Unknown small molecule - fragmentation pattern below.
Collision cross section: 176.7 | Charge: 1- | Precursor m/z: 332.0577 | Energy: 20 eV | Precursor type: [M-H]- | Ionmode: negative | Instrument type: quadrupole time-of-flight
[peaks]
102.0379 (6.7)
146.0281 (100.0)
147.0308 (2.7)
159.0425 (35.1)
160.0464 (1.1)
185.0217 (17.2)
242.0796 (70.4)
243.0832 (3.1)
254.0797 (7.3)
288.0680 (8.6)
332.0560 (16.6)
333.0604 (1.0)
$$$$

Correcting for [M-H]-, the parent compound comes out at 332.0577 + 1.0073 = 333.0650 Da.
At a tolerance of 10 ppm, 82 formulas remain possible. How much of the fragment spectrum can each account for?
C14H14F3NO3S +1.0 ppm, 100%
C9H18ClFN3O5P -2.1 ppm, 100%
C10H16N5O4PS -3.3 ppm, 100%
C11H16ClN5O3S -3.8 ppm, 100%
C11H21ClFNO3S2 +4.3 ppm, 100%
Fragment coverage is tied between C14H14F3NO3S and C10H16N5O4PS; the assignment is C14H14F3NO3S (+1.0 ppm, RDBE 7).
Main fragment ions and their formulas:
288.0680 C13H13F3NOS-, loss of carbon dioxide (CO2)
254.0797 C13H11F3NO-, loss of CH2O2S
242.0796 C12H11F3NO-, loss of C2H2O2S
185.0217 C9H4F3O-, loss of C5H9NO2S
159.0425 C8H6F3-, loss of C6H7NO3S
146.0281 C5H8NO2S-, loss of C9H5F3O
102.0379 C4H8NS-, loss of C10H5F3O3
The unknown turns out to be 3-{2-[4-(trifluoromethyl)phenyl]acetamido}thiolane-3-carboxylic acid; its formula is C14H14F3NO3S and its SMILES is C1(NC(=O)Cc2ccc(C(F)(F)F)cc2)(C(=O)O)CCSC1.
